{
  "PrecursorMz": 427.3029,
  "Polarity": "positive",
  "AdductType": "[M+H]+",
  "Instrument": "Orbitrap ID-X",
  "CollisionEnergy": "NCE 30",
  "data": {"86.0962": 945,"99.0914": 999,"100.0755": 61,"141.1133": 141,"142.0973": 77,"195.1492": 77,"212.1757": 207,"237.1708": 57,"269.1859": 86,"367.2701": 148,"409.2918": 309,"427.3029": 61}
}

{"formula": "C20H38N6O4", "diagnostic_ions": "86.0962 = leucine/isoleucine immonium", "class": "Carboxylic acids and derivatives / Amino acids, peptides, and analogues", "np_class": "Amino acids and Peptides > Small peptides", "smiles": "CC(=O)NC(CC(C)C)C(=O)NC(CC(C)C)C(=O)NC(C=O)CCCN=C(N)N", "name": "Leupeptin", "reported_from": "Streptomyces exfoliatus, Streptomyces roseus, Streptomyces mobaraensis, among others"}
